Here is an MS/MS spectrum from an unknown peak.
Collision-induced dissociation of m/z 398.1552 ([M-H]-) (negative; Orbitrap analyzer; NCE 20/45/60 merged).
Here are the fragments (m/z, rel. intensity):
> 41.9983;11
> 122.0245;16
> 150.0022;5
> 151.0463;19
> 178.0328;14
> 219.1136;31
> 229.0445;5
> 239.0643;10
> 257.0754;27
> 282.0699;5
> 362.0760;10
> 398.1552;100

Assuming [M-H]-, subtracting the adduct gives 398.1552 + 1.0073 = 399.1625 Da for the neutral.
57 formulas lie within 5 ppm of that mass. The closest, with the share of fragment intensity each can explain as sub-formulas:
C11H26N7O7P -1.6 ppm, 87%
C12H27FN7O3PS +1.8 ppm, 90%
C21H25N3O3S +2.0 ppm, 94%
C13H21N9O6 +2.5 ppm, 90%
C11H23F2N9O3S +3.0 ppm, 94%
Equal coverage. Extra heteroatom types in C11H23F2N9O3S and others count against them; C21H25N3O3S stands (+2.0 ppm, RDBE 11).
Taking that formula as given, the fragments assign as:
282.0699 C15H12N3OS-, loss of C6H12O2
257.0754 C14H13N2OS-, loss of C7H11NO2
239.0643 C14H11N2S-, loss of C7H13NO3
229.0445 C12H9N2OS-, loss of C9H15NO2
178.0328 C9H8NOS-, loss of C12H16N2O2
151.0463 C8H9NS-, loss of C13H15N2O3
41.9983 CNO-, loss of C20H24N2O2S; cyanate
In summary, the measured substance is O=C(Nc1sc2c(c1C(=O)NC1CCC(O)CC1)CCCC2)c1cccnc1, of composition C21H25N3O3S.
